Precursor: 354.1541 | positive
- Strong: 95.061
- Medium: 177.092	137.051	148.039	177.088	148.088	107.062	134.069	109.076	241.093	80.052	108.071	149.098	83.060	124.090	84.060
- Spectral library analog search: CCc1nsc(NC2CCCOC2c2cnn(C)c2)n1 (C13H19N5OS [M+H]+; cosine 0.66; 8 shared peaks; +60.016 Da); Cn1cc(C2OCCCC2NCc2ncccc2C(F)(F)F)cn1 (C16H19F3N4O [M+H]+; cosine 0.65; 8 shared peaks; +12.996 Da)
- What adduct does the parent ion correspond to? [M+H]+
- Which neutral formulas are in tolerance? C16H18F3N5O (+1.4 ppm), C18H27NO2S2 (-4.2 ppm), C10H21ClFN9O2 (-6.4 ppm); 55 CHNOPSFCl formulas within 10 ppm
- Assigned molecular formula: C16H18F3N5O
- Structural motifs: lactam; secondary amine; pyridine; pyrazole; trifluoromethyl
- Any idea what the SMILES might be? Cn1cc(C2NC(=O)CCC2NCc2ncccc2C(F)(F)F)cn1
- Which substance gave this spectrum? (5R,6S)-6-(1-methyl-1H-pyrazol-4-yl)-5-({[3-(trifluoromethyl)pyridin-2-yl]methyl}amino)piperidin-2-one
- MS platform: Bruker timsTOF Pro 2
- Which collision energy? 60 eV
- Collision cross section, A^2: 174.6
